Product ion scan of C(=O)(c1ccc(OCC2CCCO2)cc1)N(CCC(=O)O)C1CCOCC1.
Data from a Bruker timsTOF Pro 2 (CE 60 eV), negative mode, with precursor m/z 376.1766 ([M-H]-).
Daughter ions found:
Strong (above 30% of base peak) at m/z 92.027 [C6H4O-] 120.021 [C7H4O2-].
Medium (5-30%) at m/z 106.043 [C7H6O-] 160.040 [C9H6NO2-] 174.056 [C10H8NO2-] 177.091 [C11H13O2-] 190.051 [C10H8NO3-] 218.082 [C12H12NO3-].
Weak (below 5%) at m/z 162.056 [C9H8NO2-] 188.072 [C11H10NO2-] 246.113 [C14H16NO3-] 304.156 [C17H22NO4-].
